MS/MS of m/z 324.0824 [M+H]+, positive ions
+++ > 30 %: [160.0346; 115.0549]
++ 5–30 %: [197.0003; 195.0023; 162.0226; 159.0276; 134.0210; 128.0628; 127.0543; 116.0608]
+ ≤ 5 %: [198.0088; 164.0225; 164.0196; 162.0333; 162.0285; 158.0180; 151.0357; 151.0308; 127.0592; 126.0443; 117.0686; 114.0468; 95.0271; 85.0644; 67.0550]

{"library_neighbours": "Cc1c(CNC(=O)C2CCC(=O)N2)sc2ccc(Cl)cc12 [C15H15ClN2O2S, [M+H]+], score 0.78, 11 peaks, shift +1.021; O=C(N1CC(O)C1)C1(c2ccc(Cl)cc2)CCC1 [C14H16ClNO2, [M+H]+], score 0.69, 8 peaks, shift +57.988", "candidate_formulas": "C14H12ClF2N5 (+0.6 ppm), C16H18ClNO2S (+1.4 ppm), C11H13ClF3N5O (-2.9 ppm), C11H18FN3O3S2 (-6.9 ppm); 77 CHNOPSFCl formulas within 10 ppm", "formula": "C16H18ClNO2S", "rdbe": "8", "smiles": "Cc1c(CNC(=O)C2CCOCC2)sc2ccc(Cl)cc12", "instrument": "Bruker timsTOF Pro 2", "collision_energy": "60 eV", "ccs": "179.4"}
